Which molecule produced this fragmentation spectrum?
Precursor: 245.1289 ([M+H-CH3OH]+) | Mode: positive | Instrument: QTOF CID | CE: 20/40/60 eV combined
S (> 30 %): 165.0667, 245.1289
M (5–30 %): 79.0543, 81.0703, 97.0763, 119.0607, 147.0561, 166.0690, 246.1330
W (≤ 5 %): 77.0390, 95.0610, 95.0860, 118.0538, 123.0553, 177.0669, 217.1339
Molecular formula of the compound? C15H20N2O3. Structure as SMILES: COC(=O)c1[nH]c(C)cc1NC(=O)C1C2CCCCC21. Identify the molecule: methyl 3-{bicyclo[4.1.0]heptane-7-amido}-5-methyl-1H-pyrrole-2-carboxylate.
